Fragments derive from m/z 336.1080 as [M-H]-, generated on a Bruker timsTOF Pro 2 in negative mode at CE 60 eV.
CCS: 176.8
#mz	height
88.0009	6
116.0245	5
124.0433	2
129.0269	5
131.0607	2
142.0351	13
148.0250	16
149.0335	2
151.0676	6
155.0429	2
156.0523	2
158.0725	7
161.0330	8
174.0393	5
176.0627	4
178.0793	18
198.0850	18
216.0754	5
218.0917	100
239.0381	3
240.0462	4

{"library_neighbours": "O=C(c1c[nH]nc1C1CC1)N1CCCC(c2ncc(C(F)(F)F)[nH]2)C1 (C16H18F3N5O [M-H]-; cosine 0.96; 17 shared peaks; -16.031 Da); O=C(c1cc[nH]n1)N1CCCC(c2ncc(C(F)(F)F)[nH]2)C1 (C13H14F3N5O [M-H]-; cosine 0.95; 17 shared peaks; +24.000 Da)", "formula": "C15H14F3N5O", "smiles": "N#Cc1cc(C(=O)N2CCCC(c3ncc(C(F)(F)F)[nH]3)C2)c[nH]1", "name": "4-{3-[5-(trifluoromethyl)-1H-imidazol-2-yl]piperidine-1-carbonyl}-1H-pyrrole-2-carbonitrile"}
